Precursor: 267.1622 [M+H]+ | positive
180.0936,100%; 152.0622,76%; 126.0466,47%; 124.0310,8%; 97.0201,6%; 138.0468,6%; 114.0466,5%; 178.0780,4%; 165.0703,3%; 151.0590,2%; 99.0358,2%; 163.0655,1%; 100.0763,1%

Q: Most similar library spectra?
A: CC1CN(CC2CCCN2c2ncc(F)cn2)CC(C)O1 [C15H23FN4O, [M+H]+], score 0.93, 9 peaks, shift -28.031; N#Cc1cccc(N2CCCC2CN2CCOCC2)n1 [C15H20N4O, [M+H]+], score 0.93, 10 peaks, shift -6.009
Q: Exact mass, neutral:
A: 266.1543
Q: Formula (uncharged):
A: C13H19FN4O
Q: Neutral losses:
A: C4H9NO (morpholine) to 180.0936
Q: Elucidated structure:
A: Fc1cnc(N2CCCC2CN2CCOCC2)nc1
Q: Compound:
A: 4-{[1-(5-fluoropyrimidin-2-yl)pyrrolidin-2-yl]methyl}morpholine
Q: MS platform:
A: Bruker timsTOF Pro 2
Q: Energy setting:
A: 40 eV
Q: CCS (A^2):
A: 156.7
